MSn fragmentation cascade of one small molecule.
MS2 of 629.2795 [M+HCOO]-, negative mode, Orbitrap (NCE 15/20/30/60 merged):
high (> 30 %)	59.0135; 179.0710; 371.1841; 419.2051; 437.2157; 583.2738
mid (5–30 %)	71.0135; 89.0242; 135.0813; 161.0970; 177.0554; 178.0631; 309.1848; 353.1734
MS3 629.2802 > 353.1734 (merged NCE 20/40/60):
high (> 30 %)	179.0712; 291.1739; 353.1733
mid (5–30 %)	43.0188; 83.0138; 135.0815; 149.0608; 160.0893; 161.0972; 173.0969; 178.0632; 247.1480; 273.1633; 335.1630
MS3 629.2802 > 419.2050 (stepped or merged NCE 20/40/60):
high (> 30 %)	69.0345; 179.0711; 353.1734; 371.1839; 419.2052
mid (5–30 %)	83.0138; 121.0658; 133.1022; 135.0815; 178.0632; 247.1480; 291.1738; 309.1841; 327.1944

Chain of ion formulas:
C30H45O14- -(C8H20O10)-> C22H25O4-
C30H45O14- -(C7H14O7)-> C23H31O7-
- Predicted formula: C29H44O12
- Annotation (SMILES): CC1OC(OC2CC(O)C3(CO)C4C(O)CC5(C)C(C6=CC(=O)OC6)CCC5(O)C4CCC3(O)C2)C(O)C(O)C1O
- What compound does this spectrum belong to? ouabain
